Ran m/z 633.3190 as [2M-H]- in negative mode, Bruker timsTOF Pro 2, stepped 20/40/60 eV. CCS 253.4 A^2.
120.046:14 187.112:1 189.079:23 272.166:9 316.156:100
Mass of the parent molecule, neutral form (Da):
317.1627
What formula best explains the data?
C18H23NO4
Can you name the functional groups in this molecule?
carboxylic acid; amide; benzene ring
SMILES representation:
c1(CNC(=O)C2(C(=O)O)CC2)ccc(OC2CCCCC2)cc1
